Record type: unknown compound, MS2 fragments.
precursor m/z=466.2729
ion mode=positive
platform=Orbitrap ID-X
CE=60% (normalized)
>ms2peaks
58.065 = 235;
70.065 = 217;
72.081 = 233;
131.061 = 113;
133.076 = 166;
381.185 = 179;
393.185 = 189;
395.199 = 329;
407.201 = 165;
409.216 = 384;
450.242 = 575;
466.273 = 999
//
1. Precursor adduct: [M+H]+
2. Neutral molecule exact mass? 465.2641
3. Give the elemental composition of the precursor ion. C28H32N7+
4. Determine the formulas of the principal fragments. 450.242 C27H28N7+; 409.216 C25H25N6+; 395.199 C24H23N6+
5. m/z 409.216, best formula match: C25H25N6+
6. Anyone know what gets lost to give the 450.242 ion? CH4
7. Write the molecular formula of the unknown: C28H31N7
8. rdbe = 17
9. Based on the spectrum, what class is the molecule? Phenylbenzimidazoles
10. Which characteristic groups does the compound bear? tertiary amine, aniline nitrogen, benzene ring, piperazine, imidazole
11. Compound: Methylproamine
12. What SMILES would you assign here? Cc1cc(N(C)C)ccc1-c1nc2ccc(-c3nc4ccc(N5CCN(C)CC5)cc4[nH]3)cc2[nH]1
